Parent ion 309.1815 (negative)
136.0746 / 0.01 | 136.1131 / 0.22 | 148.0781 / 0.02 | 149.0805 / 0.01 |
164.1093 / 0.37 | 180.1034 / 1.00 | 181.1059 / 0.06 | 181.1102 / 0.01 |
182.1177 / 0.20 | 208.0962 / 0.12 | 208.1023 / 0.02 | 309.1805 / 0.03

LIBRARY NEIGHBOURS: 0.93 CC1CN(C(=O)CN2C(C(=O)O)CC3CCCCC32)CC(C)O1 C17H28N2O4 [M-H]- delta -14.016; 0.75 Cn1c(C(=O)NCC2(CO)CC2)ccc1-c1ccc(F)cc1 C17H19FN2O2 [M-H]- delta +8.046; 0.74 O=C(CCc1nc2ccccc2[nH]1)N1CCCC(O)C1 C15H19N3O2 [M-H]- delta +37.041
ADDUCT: [M-H]-
NEUTRAL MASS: 310.1893
FORMULA: C16H26N2O4
FRAGMENTS: 208.0962 C11H14NO3-, 182.1177 C10H16NO2-, 180.1034 C10H14NO2-, 164.1093 C10H14NO-, 136.1131 C9H14N-
RDBE: 5
SMILES: CC1CN(C(=O)CN2C(C(=O)O)CC3CCCCC32)CCO1
NAME: 1-[2-(2-methylmorpholin-4-yl)-2-oxoethyl]-octahydro-1H-indole-2-carboxylic acid
INSTRUMENT: Bruker timsTOF Pro 2
COLLISION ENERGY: 40 eV
CCS: 172.1
